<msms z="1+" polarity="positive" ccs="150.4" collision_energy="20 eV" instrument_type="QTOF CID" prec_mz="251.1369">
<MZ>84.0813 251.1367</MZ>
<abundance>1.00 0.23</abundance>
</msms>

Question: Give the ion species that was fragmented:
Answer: [M+H-H2O]+
Question: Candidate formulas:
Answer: C11H19F3N2O2 (+1.2 ppm), C14H21FN2S (-2.8 ppm), C7H21N6O3P (-4.1 ppm), C17H17FN2 (+9.7 ppm); 16 CHNOPSFCl formulas within 10 ppm
Question: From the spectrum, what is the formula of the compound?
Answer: C11H19F3N2O2
Question: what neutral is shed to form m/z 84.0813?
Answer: C6H8F3NO
Question: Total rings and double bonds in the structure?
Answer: 2
Question: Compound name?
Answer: 1-[(1r,3s)-3-hydroxy-3-methylcyclobutyl]-3-[(2S)-1,1,1-trifluoro-3-methylbutan-2-yl]urea
Question: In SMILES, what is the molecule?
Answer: C1C(NC(=O)NC(C(C)C)C(F)(F)F)CC1(C)O
